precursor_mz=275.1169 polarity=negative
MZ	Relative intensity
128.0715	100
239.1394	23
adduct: [M+Cl]-
candidate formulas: C12H20N2O3 (+0.4 ppm), C10H22F2N2S (+1.3 ppm), C9H21FN2O4 (-4.3 ppm), C6H21N6O2P (+4.7 ppm); 5 CHNOPSFCl formulas within 5 ppm
formula: C12H20N2O3
groups: carboxylic acid, urea, piperidine
smiles: O=C(O)C1CCCN(C(=O)NC2CCCC2)C1
instrument: Orbitrap ID-X, MSn scans merged into one pseudo-MS2
collision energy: NCE 15/20/40/60 merged
